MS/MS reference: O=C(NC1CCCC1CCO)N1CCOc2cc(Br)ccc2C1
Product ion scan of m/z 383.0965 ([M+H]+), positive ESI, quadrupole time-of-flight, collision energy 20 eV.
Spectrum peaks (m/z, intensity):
```
mz[87.055]=6
mz[95.085]=10
mz[112.112]=9
mz[228.002]=100
mz[253.981]=11
mz[271.008]=29
mz[365.085]=12
mz[383.096]=95
```
CCS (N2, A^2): 179.6
